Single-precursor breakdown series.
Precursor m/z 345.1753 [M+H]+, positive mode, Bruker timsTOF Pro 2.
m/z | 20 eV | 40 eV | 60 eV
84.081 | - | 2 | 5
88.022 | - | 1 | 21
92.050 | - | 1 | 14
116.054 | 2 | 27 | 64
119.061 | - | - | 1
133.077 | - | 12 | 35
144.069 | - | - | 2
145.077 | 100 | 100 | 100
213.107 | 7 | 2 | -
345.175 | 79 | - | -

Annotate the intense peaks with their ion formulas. 145.077 C9H9N2+; 133.077 C8H9N2+; 116.054 C5H10NS+; 92.050 C6H6N+; 88.022 C3H6NS+. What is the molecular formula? C18H24N4OS. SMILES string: C1CC(C(=O)N2CCSCC2)N(Cc2cnc3ccc(C)cn23)C1. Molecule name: 4-[1-({6-methylimidazo[1,2-a]pyridin-3-yl}methyl)pyrrolidine-2-carbonyl]thiomorpholine.
